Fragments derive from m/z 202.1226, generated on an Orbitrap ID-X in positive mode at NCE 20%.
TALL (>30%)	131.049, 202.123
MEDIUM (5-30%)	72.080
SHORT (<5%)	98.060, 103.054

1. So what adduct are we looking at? [M+H]+
2. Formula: C13H15NO
3. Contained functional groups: amide; benzene ring; pyrrolidine
4. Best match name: 1-Cinnamoylpyrrolidine
5. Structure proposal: O=C(C=Cc1ccccc1)N1CCCC1
